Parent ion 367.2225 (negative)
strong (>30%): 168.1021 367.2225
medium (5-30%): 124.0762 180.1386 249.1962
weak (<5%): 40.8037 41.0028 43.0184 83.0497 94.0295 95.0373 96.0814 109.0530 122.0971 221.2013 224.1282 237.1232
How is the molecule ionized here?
[M-H]-
Possible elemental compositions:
C17H31F3N2O3 (+3.0 ppm), C19H32N2O5 (-3.7 ppm), C18H38FO2PS (-4.5 ppm), C21H34FO2P (+4.7 ppm), C25H30F2 (-4.8 ppm); 20 CHNOPSFCl formulas within 5 ppm
What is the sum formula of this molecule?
C19H32N2O5
Which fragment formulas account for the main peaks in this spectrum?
249.1962 C15H25N2O-, 180.1386 C11H18NO-, 168.1021 C9H14NO2-, 124.0762 C7H10NO-, 109.0530 C6H7NO-, 95.0373 C5H5NO-
So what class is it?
Organic acids and derivatives > Carboxylic acids and derivatives > Amino acids, peptides, and analogues
Which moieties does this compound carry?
carboxylic acid; ester; amide; secondary amine; pyrrolidine
Name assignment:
Perindopril
Give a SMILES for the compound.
CCCC(NC(C)C(=O)N1C(C(=O)O)CC2CCCCC21)C(=O)OCC
Instrument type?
Orbitrap ID-X, MSn scans merged into one pseudo-MS2
CE:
stepped or merged NCE 20/30/40/60
